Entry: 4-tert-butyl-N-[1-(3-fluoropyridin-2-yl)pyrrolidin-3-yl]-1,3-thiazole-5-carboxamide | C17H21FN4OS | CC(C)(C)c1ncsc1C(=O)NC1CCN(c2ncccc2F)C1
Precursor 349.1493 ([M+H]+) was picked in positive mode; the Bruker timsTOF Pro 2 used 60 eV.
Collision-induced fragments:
strong (>30%): 96.081 107.073 113.043 140.053 [C7H10NS+] 150.038 [C8H8NS+] 168.048 [C8H10NOS+]
medium (5-30%): 77.039 79.055 96.025 [C5H3FN+] 106.066 125.030 125.052 [C6H6FN2+]
CCS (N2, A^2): 180.8
